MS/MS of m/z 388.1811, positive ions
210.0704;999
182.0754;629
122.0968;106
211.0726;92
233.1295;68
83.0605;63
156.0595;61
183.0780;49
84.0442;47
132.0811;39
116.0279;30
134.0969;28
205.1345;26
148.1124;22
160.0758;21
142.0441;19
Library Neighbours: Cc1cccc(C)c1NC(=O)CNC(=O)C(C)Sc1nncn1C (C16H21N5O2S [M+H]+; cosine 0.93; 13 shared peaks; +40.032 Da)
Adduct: [M+H]+
Formula: C19H25N5O2S
Smiles: C=CCn1c(C)nnc1SC(C)C(=O)NCC(=O)Nc1c(C)cccc1C
Instrument: Bruker timsTOF Pro 2
Collision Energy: 40 eV
Ccs: 191.7
